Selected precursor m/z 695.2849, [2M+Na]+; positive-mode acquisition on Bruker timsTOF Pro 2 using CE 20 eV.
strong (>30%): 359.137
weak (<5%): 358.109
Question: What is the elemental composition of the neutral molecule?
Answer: C20H20N2O3
